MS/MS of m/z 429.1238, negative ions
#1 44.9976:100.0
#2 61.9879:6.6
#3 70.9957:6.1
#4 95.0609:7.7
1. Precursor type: [M+HCOO]-
2. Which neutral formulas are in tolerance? C19H20N4O3S (0.0 ppm), C15H25FO8S (+0.5 ppm), C12H25F4N2O3PS (-1.0 ppm), C19H18ClFN6 (-2.5 ppm), C18H25ClN2O3S (-4.8 ppm); 67 CHNOPSFCl formulas within 5 ppm
3. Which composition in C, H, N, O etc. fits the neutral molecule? C19H20N4O3S
4. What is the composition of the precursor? C20H21N4O5S-
5. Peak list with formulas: 95.0609 C5H7N2-; 44.9976 CHO2-
6. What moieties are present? ester; amide; methoxy; benzene ring; pyrazole; thiazole
7. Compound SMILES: COC(=O)c1ccc(C(=O)NCCc2csc(-n3nc(C)cc3C)n2)cc1
8. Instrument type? Orbitrap ID-X
9. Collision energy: NCE 60
